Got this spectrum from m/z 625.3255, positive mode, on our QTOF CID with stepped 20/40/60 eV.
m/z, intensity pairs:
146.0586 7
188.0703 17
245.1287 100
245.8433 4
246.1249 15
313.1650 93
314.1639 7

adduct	[2M+H]+
formula	C17H20N4O2
precursor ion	C34H41N8O4+
rdbe	10
groups	amide, benzene ring, imidazole
smiles	CC(=O)N1CCc2cc(C(=O)NCCCn3ccnc3)ccc21
name	1-acetyl-N-[3-(1H-imidazol-1-yl)propyl]-2,3-dihydro-1H-indole-5-carboxamide
